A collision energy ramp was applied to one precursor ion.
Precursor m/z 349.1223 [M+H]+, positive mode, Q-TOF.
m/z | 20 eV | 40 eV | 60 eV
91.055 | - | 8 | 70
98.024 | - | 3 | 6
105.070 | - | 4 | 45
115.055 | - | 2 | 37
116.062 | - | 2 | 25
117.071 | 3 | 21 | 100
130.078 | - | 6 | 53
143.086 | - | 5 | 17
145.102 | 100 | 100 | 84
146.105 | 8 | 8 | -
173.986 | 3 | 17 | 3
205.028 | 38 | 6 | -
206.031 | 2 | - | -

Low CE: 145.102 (C11H13+) most intense. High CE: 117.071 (C9H9+) most intense.
{"fragments": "173.986 C5H4NO4S+; 145.102 C11H13+; 143.086 C11H11+; 130.078 C10H10+; 117.071 C9H9+; 116.062 C9H8+; 115.055 C9H7+; 105.070 C8H9+", "formula": "C17H20N2O4S", "smiles": "CNS(=O)(=O)c1ccc(C(=O)NC2CCCCc3ccccc32)o1"}
